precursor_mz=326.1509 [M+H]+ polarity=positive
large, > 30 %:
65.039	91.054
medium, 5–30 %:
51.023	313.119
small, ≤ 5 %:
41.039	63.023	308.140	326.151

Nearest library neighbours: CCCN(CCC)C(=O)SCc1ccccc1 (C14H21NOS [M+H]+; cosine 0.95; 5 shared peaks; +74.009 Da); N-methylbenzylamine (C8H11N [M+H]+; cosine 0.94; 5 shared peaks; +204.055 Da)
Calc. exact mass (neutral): 325.1426
What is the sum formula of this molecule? C18H19N3O3
Write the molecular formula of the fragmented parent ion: C18H20N3O3+
Product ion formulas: 91.054 C7H7+
Any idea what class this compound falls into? Pyridinecarboxylic acids and derivatives
Which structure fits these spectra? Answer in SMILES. CNC(=O)c1cc(C(=O)NC2CC2)cn(Cc2ccccc2)c1=O
MS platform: Orbitrap ID-X, MSn scans merged into one pseudo-MS2
Energy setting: merged NCE 20/30/40/60
